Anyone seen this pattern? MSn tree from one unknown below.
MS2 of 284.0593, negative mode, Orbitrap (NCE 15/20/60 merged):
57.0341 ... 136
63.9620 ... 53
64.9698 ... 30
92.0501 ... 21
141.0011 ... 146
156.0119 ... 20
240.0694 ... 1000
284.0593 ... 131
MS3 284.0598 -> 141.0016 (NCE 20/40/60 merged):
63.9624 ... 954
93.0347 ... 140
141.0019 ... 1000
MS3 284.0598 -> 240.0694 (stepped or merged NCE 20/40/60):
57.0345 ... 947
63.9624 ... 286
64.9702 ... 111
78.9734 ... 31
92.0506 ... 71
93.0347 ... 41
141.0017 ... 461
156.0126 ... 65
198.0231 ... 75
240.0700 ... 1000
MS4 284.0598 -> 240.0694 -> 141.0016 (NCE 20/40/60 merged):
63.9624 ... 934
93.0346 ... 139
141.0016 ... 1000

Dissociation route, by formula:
C12H14NO5S- -(C6H9NO3)-> C6H5O2S-
C12H14NO5S- -(CO2)-> C11H14NO3S- -(C5H9NO)-> C6H5O2S-
1. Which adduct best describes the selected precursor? [M-H]-
2. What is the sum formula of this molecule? C12H15NO5S
3. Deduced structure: O=C(O)CC1COCCN1S(=O)(=O)c1ccccc1
